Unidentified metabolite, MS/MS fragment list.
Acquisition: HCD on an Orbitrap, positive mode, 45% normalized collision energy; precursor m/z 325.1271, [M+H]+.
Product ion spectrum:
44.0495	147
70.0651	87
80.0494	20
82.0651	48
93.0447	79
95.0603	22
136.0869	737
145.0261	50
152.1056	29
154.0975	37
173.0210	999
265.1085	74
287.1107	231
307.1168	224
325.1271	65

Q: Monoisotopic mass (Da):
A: 324.1198
Q: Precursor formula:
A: C15H16F3N4O+
Q: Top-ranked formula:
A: C15H15F3N4O
Q: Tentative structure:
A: CN(C)c1ccnc(CNC(=O)c2ccccc2C(F)(F)F)n1
